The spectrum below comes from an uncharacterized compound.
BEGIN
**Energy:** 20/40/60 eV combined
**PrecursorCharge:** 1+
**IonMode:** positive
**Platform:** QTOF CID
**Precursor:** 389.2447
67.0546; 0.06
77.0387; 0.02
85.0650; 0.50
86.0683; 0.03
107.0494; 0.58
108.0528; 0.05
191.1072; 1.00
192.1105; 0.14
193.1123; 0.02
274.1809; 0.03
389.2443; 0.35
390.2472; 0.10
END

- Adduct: [M+H]+
- Empirical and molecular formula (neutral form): C22H32N2O4
- Annotated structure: O=C(C1CCCCN1Cc1ccc(OCC2CCCO2)cc1)N1CCOCC1
- Can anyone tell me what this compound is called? 4-[1-({4-[(oxolan-2-yl)methoxy]phenyl}methyl)piperidine-2-carbonyl]morpholine
